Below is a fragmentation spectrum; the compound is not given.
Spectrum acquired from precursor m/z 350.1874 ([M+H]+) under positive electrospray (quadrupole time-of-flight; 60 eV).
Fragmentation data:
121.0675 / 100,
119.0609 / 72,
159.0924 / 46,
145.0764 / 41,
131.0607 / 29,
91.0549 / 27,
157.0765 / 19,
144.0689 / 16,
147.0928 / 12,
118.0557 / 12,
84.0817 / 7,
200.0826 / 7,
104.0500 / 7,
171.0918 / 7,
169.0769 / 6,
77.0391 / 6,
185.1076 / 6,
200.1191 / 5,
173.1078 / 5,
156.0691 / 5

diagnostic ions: 91.0549 = benzyl/tropylium, 84.0817 = tetrahydropyridinium (piperidine type)
formula: C21H23N3O2
rdbe: 12
name: 2-(3-methoxyphenyl)-1-(4-{1H-pyrrolo[2,3-b]pyridin-3-yl}piperidin-1-yl)ethan-1-one
smiles: c1[nH]c2ncccc2c1C1CCN(C(=O)Cc2cccc(OC)c2)CC1
